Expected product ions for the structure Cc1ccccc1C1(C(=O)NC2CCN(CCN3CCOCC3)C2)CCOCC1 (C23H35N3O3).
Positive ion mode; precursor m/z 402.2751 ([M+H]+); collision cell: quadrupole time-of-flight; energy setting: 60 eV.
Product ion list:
114.092	100	C6H12NO+
96.081	43	C6H10N+
117.071	21	C9H9+
145.102	19	C11H13+
131.086	18	C10H11+
105.071	17	C8H9+
119.086	14	C9H11+
157.102	10	C12H13+
Ion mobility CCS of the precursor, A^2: 195.9
